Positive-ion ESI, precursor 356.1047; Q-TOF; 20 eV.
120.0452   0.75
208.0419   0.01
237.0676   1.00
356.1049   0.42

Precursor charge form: [M+H]+
Candidate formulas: C10H16ClF2N7O3 (+0.9 ppm), C16H16F3N3OS (+2.3 ppm), C14H19ClN5O2P (+2.6 ppm), C12H15FN7O3P (+4.6 ppm), C14H20ClF2NO5 (-6.7 ppm); 99 CHNOPSFCl formulas within 10 ppm
Formula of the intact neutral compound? C16H16F3N3OS
Best-matching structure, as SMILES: O=C(Cc1ccncc1)N1CCCC(c2nc(C(F)(F)F)cs2)C1
